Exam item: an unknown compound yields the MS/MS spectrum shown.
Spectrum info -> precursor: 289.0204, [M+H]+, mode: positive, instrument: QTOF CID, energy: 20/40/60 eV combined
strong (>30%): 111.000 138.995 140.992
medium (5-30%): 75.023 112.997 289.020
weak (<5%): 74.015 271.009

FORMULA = C14H9ClN2OS
GROUPS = amide, benzene ring, thiazole, aryl chloride
SMILES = O=C(Nc1nc2ccccc2s1)c1ccc(Cl)cc1
